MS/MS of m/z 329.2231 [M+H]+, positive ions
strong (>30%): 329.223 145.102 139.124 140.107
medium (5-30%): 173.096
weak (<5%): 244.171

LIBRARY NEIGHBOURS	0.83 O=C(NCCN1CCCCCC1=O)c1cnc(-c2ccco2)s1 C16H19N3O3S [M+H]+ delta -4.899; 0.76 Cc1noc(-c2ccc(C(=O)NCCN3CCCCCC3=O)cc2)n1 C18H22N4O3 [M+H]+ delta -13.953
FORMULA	C20H28N2O2
SMILES	Cc1cc(C)cc(C2(C(=O)NCC(C)CN3CCCC3=O)CC2)c1
INSTRUMENT	Bruker timsTOF Pro 2
COLLISION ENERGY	20 eV
CCS	184.6
